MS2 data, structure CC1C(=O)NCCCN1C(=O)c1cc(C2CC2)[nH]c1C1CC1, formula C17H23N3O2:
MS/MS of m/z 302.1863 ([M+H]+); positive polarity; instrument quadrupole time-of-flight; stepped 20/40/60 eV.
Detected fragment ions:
(105.058 8)[C7H7N+] (117.058 11)[C8H7N+] (118.065 8)[C8H8N+] (130.066 13)[C9H8N+] (131.073 18)[C9H9N+] (146.097 49)[C10H12N+] (174.092 100)[C11H12NO+]
CCS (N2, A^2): 175.6
